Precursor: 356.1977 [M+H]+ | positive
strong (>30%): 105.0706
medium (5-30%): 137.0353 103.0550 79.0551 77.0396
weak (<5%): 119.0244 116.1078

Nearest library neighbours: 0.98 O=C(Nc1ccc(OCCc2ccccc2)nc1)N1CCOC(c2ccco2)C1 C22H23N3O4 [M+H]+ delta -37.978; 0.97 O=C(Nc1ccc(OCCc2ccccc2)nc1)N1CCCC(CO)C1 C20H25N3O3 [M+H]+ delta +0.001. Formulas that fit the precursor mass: C20H25N3O3 (+2.3 ppm), C10H23F6N7 (-4.2 ppm), C15H34ClN3S2 (+6.1 ppm); 43 CHNOPSFCl formulas within 10 ppm. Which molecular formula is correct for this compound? C20H25N3O3. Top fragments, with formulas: 137.0353 C6H5N2O2+, 116.1078 C6H14NO+, 105.0706 C8H9+, 103.0550 C8H7+, 79.0551 C6H7+, 77.0396 C6H5+. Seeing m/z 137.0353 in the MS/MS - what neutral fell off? C14H21NO. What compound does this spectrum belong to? 2-methyl-N-[6-(2-phenylethoxy)pyridin-3-yl]-1,4-oxazepane-4-carboxamide. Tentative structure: c1(OCCc2ccccc2)ccc(NC(=O)N2CCCOC(C)C2)cn1. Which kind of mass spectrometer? Bruker timsTOF Pro 2. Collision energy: 40 eV. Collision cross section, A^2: 189.9.
